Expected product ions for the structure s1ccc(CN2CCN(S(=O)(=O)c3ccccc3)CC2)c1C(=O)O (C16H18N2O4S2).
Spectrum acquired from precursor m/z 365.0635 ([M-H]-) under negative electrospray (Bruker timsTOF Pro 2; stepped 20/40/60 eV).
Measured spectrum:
77.040:31[C6H5-] 92.051:24 138.038:99[C7H8NS-] 141.002:555[C6H5O2S-] 156.013:77[C6H6NO2S-] 321.074:999[C15H17N2O2S2-] 365.064:22[C16H17N2O4S2-]
CCS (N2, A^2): 254.4
